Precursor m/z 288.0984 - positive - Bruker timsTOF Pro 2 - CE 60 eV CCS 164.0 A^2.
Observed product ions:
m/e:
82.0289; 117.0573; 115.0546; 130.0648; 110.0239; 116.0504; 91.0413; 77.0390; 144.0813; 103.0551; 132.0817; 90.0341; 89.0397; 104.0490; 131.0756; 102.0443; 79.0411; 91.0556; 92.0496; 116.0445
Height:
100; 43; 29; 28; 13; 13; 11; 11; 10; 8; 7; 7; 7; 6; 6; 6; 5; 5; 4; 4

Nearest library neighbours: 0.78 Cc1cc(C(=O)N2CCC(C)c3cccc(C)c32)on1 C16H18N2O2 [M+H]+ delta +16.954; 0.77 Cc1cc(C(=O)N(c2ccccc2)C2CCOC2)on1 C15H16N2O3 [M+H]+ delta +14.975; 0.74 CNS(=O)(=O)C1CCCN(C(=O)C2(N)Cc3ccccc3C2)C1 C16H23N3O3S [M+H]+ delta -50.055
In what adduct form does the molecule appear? [M+H]+
Which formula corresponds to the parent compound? C14H13N3O4
Annotate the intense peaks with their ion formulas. 117.0573 C8H7N+; 115.0546 C9H7+; 82.0289 C4H4NO+
What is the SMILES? Cc1cc(C(=O)N2CCCc3c2cccc3[N+](=O)[O-])on1
